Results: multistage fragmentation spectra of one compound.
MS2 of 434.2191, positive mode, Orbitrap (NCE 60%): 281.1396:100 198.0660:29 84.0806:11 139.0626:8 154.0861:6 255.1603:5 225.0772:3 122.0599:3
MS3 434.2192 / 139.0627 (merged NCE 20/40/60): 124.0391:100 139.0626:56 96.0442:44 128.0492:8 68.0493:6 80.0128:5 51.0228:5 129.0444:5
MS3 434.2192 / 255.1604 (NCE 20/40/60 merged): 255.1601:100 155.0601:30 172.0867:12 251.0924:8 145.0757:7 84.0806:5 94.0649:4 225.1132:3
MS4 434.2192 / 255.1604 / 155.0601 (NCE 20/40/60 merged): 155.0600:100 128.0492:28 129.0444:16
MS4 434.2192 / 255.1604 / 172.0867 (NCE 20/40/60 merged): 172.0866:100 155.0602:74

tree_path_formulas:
C24H28N5O3+, minus C17H19N4O gives C7H9NO2+
C24H28N5O3+, minus C9H9NO3 gives C15H19N4+, minus C5H12N2 gives C10H7N2+
C24H28N5O3+, minus C9H9NO3 gives C15H19N4+, minus C5H9N gives C10H10N3+
State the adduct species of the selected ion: [M+H]+. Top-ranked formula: C24H27N5O3. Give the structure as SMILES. COc1ccc(NC(=O)Nc2cccc(-c3ccc(N4CCCCC4)nn3)c2)c(OC)c1. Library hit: 3-(2,4-DIMETHOXYPHENYL)-1-{3-[6-(PIPERIDIN-1-YL)PYRIDAZIN-3-YL]PHENYL}UREA.
